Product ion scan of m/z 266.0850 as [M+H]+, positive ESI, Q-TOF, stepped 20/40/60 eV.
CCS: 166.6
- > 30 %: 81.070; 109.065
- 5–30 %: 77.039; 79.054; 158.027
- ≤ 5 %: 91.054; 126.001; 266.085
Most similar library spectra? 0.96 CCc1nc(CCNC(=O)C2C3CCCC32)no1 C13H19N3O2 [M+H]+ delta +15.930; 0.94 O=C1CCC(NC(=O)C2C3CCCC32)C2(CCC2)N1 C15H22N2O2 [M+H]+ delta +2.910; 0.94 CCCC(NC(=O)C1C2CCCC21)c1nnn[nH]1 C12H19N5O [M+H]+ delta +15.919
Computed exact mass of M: 265.0773
Candidate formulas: C13H15NO3S (+1.7 ppm), C10H13F2NO5 (+5.8 ppm), C11H12FN5S (-7.6 ppm), C5H14ClF2N5O3 (+9.1 ppm); 20 CHNOPSFCl formulas within 10 ppm
Predicted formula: C13H15NO3S
Assign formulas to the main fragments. 158.027 C6H8NO2S+, 109.065 C7H9O+, 81.070 C6H9+, 79.054 C6H7+, 77.039 C6H5+
Name: methyl 5-{bicyclo[3.1.0]hexane-6-amido}thiophene-3-carboxylate
Structure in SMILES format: COC(=O)c1csc(NC(=O)C2C3CCCC32)c1
